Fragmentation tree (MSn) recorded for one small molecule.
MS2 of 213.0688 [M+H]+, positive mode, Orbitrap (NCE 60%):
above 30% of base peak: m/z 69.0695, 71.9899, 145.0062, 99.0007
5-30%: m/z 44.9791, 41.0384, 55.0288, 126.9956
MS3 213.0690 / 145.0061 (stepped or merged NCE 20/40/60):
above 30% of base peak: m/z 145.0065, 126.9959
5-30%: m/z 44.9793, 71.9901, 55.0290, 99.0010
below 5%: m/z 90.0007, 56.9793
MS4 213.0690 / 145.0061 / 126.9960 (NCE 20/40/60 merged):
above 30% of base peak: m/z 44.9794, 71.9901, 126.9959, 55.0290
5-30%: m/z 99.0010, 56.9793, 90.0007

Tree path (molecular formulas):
C9H13N2O2S+, minus C5H8 gives C4H5N2O2S+, minus H2O gives C4H3N2OS+
{"formula": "C9H12N2O2S", "smiles": "O=C(O)c1csc(NC2CCCC2)n1"}
